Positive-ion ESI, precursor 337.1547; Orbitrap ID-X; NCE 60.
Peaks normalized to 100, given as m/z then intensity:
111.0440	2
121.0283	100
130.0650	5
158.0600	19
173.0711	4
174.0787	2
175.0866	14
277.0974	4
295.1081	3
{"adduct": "[M+H]+", "formula": "C20H20N2O3", "fragments": "277.0974 C17H13N2O2+, 175.0866 C10H11N2O+, 158.0600 C10H8NO+, 130.0650 C9H8N+, 121.0283 C7H5O2+", "smiles": "CC(C)Oc1ccc(C(=O)NCc2cncc(-c3ccoc3)c2)cc1"}
